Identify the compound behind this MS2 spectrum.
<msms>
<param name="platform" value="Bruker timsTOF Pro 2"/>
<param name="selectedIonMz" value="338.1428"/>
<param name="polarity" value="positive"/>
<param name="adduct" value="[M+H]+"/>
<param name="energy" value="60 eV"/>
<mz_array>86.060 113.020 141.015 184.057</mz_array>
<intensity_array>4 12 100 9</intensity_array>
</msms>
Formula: C15H17F2N5O2
Smiles: O=C(CCCn1cncn1)NCCNC(=O)c1ccc(F)cc1F
Name: N-{2-[(2,4-difluorophenyl)formamido]ethyl}-4-(1H-1,2,4-triazol-1-yl)butanamide
